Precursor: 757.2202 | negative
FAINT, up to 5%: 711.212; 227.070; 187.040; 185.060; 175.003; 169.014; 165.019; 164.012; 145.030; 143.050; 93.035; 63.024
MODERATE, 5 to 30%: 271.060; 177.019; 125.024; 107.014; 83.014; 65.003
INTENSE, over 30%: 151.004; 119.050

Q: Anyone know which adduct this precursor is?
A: [M+HCOO]-
Q: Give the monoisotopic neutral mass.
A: 712.2215
Q: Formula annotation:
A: C32H40O18
Q: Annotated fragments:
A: 271.060 C15H11O5-, 151.004 C7H3O4-, 119.050 C8H7O-
Q: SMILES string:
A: OC1C(C)OC(OC2C(Oc3cc(O)c4c(c3)OC(c3ccc(O)cc3)CC4=O)OC(COC3OCC(O)C(O)C3O)C(O)C2O)C(O)C1O
Q: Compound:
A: Theaflavanoside II
Q: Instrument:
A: Orbitrap ID-X
Q: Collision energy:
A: stepped or merged NCE 15/20/60
